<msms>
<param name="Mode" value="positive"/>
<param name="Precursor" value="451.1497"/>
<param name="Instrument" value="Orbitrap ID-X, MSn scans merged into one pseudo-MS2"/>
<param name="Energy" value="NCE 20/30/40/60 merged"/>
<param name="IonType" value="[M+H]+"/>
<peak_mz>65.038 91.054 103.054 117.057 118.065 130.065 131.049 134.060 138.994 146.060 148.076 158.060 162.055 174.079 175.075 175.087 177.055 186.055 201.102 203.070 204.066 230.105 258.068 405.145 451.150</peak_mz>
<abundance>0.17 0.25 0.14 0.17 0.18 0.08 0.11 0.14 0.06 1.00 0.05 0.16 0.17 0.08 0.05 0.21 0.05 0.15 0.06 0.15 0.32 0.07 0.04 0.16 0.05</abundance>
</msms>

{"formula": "C24H22N2O7", "rdbe": "15", "class": "Indoles and derivatives / Tryptamines and derivatives", "smiles": "Cc1cc(=O)oc2cc(OC(C)C(=O)NC(Cc3c[nH]c4ccc(O)cc34)C(=O)O)ccc12"}
